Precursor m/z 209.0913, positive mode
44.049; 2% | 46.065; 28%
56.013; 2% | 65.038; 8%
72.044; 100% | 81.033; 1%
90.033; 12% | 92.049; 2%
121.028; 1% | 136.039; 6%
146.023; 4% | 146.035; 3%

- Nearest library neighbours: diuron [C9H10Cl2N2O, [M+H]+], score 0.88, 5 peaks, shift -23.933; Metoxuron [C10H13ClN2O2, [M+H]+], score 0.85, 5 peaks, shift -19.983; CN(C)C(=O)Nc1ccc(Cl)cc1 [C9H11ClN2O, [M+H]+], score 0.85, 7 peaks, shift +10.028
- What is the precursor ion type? [M+H]+
- Neutral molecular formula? C10H12N2O3
- Annotate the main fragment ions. 146.023 C8H4NO2+, 136.039 C7H6NO2+, 90.033 C6H4N+, 72.044 C3H6NO+, 46.065 C2H8N+
- How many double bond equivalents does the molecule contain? 6
- Compound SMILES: CN(C)C(=O)Nc1cccc(C(=O)O)c1
- Best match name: 3-[(dimethylcarbamoyl)amino]benzoic acid
- MS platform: Orbitrap ID-X
- CE: NCE 60
